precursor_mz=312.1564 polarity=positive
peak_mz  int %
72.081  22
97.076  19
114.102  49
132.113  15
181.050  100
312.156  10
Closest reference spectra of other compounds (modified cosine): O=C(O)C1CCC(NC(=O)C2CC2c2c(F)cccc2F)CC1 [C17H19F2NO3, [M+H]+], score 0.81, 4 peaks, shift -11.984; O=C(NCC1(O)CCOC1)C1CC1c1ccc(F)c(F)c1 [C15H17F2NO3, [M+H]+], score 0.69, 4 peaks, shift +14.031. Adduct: [M+H]+. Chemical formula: C14H21N3O5. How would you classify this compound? Benzoic acids and derivatives. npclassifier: Shikimates and Phenylpropanoids > Phenolic acids (C6-C1). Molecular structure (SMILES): COc1cc(C(=O)OCCCCN=C(N)N)cc(OC)c1O. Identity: Leonurine. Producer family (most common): Lamiaceae. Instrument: Orbitrap ID-X. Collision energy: 30% (normalized).
